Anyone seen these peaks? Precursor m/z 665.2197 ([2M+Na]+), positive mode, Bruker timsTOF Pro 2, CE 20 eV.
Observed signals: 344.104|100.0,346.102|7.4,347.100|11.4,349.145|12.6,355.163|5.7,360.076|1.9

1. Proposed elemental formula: C15H19N3O3S
